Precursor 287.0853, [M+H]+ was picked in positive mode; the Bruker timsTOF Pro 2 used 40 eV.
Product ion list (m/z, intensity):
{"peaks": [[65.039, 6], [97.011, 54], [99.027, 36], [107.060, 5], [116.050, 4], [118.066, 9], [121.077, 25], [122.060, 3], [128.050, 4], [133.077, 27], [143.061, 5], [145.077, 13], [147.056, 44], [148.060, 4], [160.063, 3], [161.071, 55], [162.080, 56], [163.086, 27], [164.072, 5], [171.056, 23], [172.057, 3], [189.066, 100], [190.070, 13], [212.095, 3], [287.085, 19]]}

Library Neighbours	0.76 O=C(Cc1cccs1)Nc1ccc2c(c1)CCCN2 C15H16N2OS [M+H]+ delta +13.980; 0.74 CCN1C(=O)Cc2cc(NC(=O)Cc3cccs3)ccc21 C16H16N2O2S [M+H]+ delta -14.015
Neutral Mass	286.0776
Formula	C15H14N2O2S
Fragments	189.066 C10H9N2O2+, 162.080 C9H10N2O+, 161.071 C9H9N2O+, 147.056 C8H7N2O+, 133.077 C8H9N2+, 121.077 C7H9N2+, 99.027 C5H7S+, 97.011 C5H5S+
Smiles	C(=O)(Cc1cccs1)Nc1ccc2c(c1)CCC(=O)N2
